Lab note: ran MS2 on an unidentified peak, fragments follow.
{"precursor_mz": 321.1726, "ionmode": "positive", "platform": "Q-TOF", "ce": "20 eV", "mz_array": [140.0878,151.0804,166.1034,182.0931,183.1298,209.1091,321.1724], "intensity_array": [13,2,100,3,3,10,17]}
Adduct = [M+H]+
Formula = C16H21FN4O2
Smiles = c1(F)ccc(N(C)C)c(C(C)NC(=O)NCc2cc(C)no2)c1
